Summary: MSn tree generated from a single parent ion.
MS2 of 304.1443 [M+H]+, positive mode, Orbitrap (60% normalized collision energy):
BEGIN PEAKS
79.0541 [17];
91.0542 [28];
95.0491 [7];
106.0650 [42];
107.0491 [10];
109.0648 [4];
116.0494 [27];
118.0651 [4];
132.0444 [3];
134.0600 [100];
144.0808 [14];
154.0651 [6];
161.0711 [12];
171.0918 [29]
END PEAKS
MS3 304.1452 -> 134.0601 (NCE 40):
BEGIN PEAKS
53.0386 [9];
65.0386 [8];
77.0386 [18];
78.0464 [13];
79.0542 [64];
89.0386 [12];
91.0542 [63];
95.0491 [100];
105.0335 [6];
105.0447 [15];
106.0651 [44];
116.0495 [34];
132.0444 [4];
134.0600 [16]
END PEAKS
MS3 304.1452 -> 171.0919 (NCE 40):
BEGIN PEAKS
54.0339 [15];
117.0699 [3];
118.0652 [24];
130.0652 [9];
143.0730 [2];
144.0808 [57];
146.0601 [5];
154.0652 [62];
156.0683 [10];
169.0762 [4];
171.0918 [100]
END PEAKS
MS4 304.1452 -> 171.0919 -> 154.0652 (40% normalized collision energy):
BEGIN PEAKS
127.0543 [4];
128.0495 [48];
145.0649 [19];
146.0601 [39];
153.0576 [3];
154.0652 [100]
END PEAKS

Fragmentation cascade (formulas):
C19H18N3O+ -(C11H10N2)-> C8H8NO+
C19H18N3O+ -(C8H7NO)-> C11H11N2+ -(H3N)-> C11H8N+
- Anyone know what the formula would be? C19H17N3O
- Ontology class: Pyridoindoles
- NP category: Alkaloids / Anthranilic acid alkaloids / Benzodiazepine alkaloids
- Tentative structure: CN1c2ccccc2C(=O)N2CCc3c([nH]c4ccccc34)C21
- What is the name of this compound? Evodiamine
